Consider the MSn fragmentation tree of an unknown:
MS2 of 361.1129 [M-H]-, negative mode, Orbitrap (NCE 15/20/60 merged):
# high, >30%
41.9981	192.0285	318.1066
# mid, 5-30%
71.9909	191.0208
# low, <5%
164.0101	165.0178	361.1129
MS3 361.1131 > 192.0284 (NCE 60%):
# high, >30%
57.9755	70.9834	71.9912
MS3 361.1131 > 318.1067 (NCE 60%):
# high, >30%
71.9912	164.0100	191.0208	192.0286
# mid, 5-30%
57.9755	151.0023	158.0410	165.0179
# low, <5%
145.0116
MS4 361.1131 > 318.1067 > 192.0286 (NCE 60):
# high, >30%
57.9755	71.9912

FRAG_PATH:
C17H18FN4O2S- -(C7H11N3O2)-> C10H7FNS-
C17H18FN4O2S- -(CHNO)-> C16H17FN3OS- -(C6H10N2O)-> C10H7FNS-
{"formula": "C17H19FN4O2S", "smiles": "NC(=O)Nc1cc(-c2cccc(F)c2)sc1C(=O)NC1CCCNC1"}
